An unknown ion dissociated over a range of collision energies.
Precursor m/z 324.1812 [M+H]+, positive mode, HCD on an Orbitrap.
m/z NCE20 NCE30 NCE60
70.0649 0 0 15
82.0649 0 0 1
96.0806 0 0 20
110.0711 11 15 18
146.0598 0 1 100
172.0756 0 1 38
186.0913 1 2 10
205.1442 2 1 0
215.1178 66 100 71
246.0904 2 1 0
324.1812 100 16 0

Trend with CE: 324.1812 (C18H22N5O+) dominant early, 146.0598 (C9H8NO+) dominant late.
- MS2 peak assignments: 215.1178 C13H15N2O+; 172.0756 C11H10NO+; 146.0598 C9H8NO+; 110.0711 C5H8N3+; 96.0806 C6H10N+; 70.0649 C4H8N+
- Formula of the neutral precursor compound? C18H21N5O
- Structure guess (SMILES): c1ccc2oc(C3CCCN(Cc4nnc5n4CCC5)C3)nc2c1
